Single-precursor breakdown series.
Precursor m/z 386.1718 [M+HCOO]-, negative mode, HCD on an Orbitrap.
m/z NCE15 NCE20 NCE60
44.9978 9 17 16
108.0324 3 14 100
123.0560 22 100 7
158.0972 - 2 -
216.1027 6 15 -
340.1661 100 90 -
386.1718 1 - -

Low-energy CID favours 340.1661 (C19H22N3O3-), whereas high-energy CID favours 108.0324 (C5H4N2O-).
{"fragments": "340.1661 C19H22N3O3-; 216.1027 C13H14NO2-; 123.0560 C6H7N2O-; 108.0324 C5H4N2O-", "formula": "C19H23N3O3", "smiles": "c1(C(CC2CCOC2)NC(=O)Nc2ccc(OC)nc2)ccccc1"}
